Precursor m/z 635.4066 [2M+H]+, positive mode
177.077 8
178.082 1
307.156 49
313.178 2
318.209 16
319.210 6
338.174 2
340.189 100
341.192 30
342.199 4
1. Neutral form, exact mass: 317.1991
2. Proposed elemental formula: C19H27NO3
3. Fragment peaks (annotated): 318.209 C19H28NO3+
4. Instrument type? Bruker timsTOF Pro 2
5. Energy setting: 20 eV
6. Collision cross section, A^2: 240.6
